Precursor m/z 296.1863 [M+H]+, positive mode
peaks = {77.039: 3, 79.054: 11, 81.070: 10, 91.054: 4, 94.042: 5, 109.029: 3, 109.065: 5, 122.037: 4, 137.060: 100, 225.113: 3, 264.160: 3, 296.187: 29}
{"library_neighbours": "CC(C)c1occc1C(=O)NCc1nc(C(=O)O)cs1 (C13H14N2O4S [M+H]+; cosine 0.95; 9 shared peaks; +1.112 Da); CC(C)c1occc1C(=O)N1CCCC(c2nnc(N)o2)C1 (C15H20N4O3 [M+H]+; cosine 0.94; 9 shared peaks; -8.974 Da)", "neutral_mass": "295.1784", "candidate_formulas": "C16H25NO4 (+2.3 ppm), C17H21N5 (-2.3 ppm), C14H27F2NOS (+3.0 ppm), C17H26FNS (+6.9 ppm), C9H22FN7O3 (+7.5 ppm); 13 CHNOPSFCl formulas within 10 ppm", "formula": "C16H25NO4", "precursor_ion": "C16H26NO4+", "fragments": "137.060 C8H9O2+, 109.065 C7H9O+, 94.042 C6H6O+, 81.070 C6H9+, 79.054 C6H7+", "groups": "amide; methoxy; morpholine; furan", "smiles": "COCC1CN(C(=O)c2ccoc2C(C)C)CC(C)(C)O1", "instrument": "Bruker timsTOF Pro 2", "collision_energy": "20/40/60 eV combined", "ccs": "169.3"}
